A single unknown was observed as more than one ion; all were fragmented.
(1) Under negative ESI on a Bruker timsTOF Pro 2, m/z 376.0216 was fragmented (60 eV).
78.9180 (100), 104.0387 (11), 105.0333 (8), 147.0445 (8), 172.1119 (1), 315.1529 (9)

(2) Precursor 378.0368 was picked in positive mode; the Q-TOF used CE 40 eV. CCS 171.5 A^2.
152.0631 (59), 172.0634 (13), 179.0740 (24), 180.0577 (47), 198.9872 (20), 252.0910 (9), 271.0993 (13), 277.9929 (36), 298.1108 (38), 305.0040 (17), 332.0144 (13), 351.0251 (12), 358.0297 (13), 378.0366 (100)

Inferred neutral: 377.0289 from 376.0216 as [M-H]-, 377.0295 from 378.0368 as [M+H]+
Formula	C15H13BrFN5O
Fragments	from the [M+H]+ precursor, 358.0297 C15H13BrN5O+; 332.0144 C13H11BrN5O+; 298.1108 C15H13FN5O+
Smiles	FCCn1cc(Nc2cc(Oc3ccccc3Br)ncn2)cn1
